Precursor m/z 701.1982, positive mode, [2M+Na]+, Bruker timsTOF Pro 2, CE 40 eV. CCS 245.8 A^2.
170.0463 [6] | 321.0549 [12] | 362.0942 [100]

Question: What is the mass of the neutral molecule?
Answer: 339.1041
Question: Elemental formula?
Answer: C18H17N3O2S
